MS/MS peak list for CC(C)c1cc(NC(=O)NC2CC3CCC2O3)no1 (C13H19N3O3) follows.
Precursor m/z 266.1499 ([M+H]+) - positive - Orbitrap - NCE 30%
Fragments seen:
m/z (Th) | 70.0650 | 72.0443 | 72.0807 | 79.0541 | 96.0807 | 97.0647 | 99.0916 | 114.0913 | 127.0864 | 153.0657 | 170.0923 | 266.1497
I | 0.05 | 0.04 | 0.04 | 0.18 | 0.47 | 0.18 | 0.03 | 1.00 | 0.56 | 0.67 | 0.20 | 0.10
assignment | C4H8N+ | C3H6NO+ | C4H10N+ | C6H7+ | C6H10N+ | C6H9O+ | C5H11N2+ | C6H12NO+ | C6H11N2O+ | C7H9N2O2+ | C7H12N3O2+ | C13H20N3O3+
